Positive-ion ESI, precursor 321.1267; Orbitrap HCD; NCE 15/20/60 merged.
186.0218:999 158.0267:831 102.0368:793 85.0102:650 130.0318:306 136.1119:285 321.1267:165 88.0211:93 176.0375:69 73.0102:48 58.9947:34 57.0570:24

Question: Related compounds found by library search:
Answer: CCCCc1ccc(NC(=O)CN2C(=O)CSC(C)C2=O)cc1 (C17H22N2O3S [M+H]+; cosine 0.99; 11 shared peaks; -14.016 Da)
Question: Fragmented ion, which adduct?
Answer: [M+H]+
Question: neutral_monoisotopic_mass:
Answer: 320.1195
Question: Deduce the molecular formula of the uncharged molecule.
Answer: C16H20N2O3S
Question: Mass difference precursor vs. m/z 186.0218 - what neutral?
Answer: C9H13N
Question: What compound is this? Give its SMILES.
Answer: Cc1cc(C)c(NC(=O)CN2C(=O)CSC(C)C2=O)c(C)c1
